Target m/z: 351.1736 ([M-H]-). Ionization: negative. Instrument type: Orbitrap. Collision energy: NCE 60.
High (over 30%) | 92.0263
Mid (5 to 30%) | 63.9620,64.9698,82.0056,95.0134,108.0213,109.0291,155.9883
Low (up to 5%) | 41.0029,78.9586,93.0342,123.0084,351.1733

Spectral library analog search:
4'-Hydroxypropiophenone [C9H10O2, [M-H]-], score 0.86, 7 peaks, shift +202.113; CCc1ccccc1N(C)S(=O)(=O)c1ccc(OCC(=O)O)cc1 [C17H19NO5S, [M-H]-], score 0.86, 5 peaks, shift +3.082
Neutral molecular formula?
C18H28N2O3S
Write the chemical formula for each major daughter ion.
155.9883 C6H4O3S-, 92.0263 C6H4O-, 64.9698 HO2S-, 63.9620 O2S-
Can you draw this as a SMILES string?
c1ccc(S(=O)(=O)N2CCCC2CCN2CCC(C)CC2)cc1O
